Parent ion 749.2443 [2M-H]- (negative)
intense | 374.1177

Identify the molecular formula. C18H21N3O4S. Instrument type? Bruker timsTOF Pro 2. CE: 20 eV. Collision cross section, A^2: 252.3.
